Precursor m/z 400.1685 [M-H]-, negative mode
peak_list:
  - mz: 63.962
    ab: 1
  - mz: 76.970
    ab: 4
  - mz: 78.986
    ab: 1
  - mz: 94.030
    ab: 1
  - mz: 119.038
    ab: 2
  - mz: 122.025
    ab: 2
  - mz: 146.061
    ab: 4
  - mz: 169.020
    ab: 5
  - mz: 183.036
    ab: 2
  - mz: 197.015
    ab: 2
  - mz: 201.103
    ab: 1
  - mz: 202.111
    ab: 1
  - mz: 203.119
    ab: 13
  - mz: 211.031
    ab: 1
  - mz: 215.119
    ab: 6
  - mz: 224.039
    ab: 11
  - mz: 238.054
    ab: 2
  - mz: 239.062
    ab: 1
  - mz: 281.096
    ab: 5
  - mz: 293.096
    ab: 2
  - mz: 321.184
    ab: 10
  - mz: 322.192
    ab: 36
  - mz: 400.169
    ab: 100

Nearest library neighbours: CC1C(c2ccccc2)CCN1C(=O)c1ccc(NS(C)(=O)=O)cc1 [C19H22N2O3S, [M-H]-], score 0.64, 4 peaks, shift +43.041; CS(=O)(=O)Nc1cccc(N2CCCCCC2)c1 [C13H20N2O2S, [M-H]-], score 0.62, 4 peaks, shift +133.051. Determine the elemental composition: C21H27N3O3S. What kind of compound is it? Carbonyl compounds. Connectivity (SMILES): Cc1cccc(CCN2CCC(C(=O)c3ccc(NS(C)(=O)=O)cc3)CC2)n1. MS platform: Orbitrap ID-X. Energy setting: NCE 20/45/60 merged.
